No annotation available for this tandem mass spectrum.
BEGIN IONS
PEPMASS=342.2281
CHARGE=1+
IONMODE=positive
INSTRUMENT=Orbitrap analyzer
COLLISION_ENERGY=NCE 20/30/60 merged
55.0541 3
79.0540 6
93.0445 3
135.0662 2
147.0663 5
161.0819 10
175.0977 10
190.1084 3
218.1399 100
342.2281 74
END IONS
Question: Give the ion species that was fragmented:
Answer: [M+H]+
Question: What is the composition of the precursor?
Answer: C19H28N5O+
Question: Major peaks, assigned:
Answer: 218.1399 C11H16N5+, 175.0977 C9H11N4+, 161.0819 C8H9N4+
Question: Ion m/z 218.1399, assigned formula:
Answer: C11H16N5+
Question: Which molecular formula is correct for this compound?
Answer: C19H27N5O
Question: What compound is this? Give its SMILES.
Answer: O=C(CCC1CCCC1)N1CCCN(c2nnc3ccccn23)CC1
Question: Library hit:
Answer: 3-CYCLOPENTYL-1-(4-{[1,2,4]TRIAZOLO[4,3-A]PYRIDIN-3-YL}-1,4-DIAZEPAN-1-YL)PROPAN-1-ONE
